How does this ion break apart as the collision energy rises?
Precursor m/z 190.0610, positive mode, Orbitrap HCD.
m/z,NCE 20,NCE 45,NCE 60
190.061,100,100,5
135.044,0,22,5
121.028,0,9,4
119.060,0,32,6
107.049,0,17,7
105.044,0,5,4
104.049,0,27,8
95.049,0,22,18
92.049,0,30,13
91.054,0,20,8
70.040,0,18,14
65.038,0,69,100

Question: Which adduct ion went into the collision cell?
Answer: [M+H]+
Question: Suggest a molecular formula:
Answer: C9H7N3O2
Question: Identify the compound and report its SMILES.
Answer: c1cc(C(=O)O)ccc1-n1cncn1
